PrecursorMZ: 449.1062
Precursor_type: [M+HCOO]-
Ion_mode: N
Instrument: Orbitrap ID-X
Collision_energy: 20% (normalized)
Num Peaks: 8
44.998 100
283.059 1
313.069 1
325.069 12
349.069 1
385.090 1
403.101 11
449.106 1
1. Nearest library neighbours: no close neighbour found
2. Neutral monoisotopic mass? 404.1094
3. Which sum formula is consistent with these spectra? C21H21FO5S
4. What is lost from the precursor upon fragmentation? CH2O2 (formic acid from the adduct) to 403.101
5. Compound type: Organooxygen compounds / Carbohydrates and carbohydrate conjugates
6. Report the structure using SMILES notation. OCC1OC(c2ccc(F)c(Cc3cc4ccccc4s3)c2)C(O)C(O)C1O
7. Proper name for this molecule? Ipragliflozin
